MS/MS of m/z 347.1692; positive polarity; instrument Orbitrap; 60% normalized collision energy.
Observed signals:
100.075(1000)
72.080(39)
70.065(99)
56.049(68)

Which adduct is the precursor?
[M+H]+
Ion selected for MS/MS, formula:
C15H22F3N4O2+
Which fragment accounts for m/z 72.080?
C4H10N+
So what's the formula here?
C15H21F3N4O2
Substructure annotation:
amide; tertiary amine; piperidine; morpholine; pyrazole; trifluoromethyl
Suggested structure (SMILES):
O=C(CN1CCOCC1)N1CCC(n2ccc(C(F)(F)F)n2)CC1
